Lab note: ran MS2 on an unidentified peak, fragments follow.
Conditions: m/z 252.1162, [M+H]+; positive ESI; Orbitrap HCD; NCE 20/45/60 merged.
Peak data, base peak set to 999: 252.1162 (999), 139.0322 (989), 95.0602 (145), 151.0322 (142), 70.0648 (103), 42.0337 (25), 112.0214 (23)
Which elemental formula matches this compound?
C12H17N3OS
What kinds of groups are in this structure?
secondary amine; imidazole; thiazole
Name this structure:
N-({6-methylimidazo[2,1-b][1,3]thiazol-5-yl}methyl)oxan-4-amine
What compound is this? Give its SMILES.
Cc1nc2sccn2c1CNC1CCOCC1
